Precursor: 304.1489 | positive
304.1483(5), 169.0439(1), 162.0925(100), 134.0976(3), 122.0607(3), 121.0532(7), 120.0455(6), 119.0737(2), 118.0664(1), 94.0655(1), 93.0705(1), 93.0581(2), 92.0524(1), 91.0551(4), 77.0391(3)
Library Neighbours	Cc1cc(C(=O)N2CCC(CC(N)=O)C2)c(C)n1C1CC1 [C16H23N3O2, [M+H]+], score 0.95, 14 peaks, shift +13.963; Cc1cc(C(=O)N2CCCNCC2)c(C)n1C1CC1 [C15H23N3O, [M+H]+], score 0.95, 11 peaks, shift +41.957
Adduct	[M+H]+
Formula	C16H21N3OS
Fragments	162.0925 C10H12NO+; 121.0532 C7H7NO+; 120.0455 C7H6NO+; 91.0551 C7H7+; 77.0391 C6H5+
Smiles	CCc1nc(NC(=O)c2cc(C)n(C3CC3)c2C)sc1C
Instrument	Bruker timsTOF Pro 2
Collision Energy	stepped 20/40/60 eV
Ccs	177.1
